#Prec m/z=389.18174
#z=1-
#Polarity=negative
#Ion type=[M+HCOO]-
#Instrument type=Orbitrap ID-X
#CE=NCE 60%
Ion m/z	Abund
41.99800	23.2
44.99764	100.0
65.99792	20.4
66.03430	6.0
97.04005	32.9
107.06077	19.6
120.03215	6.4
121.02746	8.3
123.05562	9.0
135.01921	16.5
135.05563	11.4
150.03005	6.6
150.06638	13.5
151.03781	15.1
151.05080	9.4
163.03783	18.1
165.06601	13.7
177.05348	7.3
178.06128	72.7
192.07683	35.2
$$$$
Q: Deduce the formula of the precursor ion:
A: C19H25N4O5-
Q: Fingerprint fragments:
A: 41.99800 = cyanate
Q: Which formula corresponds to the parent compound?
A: C18H24N4O3
Q: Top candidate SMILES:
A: CCc1noc2nc(C)n(CC(=O)NCCC3=CCCCC3)c(=O)c12
